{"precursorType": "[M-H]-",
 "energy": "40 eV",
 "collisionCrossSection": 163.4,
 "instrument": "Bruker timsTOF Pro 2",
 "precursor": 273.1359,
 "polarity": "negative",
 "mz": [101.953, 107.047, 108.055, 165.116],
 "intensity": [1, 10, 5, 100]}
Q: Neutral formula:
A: C14H18N4O2
Q: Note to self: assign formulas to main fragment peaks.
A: 165.116 C8H13N4-; 108.055 C5H6N3-; 107.047 C5H5N3-
Q: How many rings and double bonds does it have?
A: 8
Q: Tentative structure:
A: CN1CCN(C(=O)Cc2ccoc2)CC1c1ncc[nH]1
